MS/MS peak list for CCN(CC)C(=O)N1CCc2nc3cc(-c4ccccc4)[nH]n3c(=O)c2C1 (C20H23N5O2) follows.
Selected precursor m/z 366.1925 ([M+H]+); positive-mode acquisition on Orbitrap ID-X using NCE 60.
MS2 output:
mz: [44.0129,72.0441,74.0961,100.0755,222.1024,238.0985,249.1146,250.0985]
h: [22,100,26,45,43,72,22,73]
ann: ["CH2NO+","C3H6NO+","C4H12N+","C5H10NO+","C14H12N3+","C14H12N3O+","C15H13N4+","C15H12N3O+"]
